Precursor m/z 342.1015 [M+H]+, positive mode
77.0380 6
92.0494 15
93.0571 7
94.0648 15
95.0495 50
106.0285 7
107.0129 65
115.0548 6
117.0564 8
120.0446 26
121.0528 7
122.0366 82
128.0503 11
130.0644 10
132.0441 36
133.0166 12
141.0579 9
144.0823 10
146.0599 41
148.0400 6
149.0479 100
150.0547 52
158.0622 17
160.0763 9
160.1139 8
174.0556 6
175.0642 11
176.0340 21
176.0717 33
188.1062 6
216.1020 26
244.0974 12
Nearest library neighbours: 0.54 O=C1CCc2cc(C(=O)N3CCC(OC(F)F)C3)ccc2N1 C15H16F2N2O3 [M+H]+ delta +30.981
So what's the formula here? C15H19NO6S
Interpreted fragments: 150.0547 C8H8NO2+; 149.0479 C8H7NO2+; 122.0366 C7H6O2+; 107.0129 C6H3O2+; 95.0495 C6H7O+
How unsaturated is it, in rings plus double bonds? 7
Candidate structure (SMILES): COc1cc(NC(=O)C2(S(C)(=O)=O)CCCC2)ccc1C(=O)O
Exam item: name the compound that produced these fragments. 4-(1-methanesulfonylcyclopentaneamido)-2-methoxybenzoic acid
Which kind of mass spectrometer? Bruker timsTOF Pro 2
CE: 60 eV
Collision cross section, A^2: 180.6
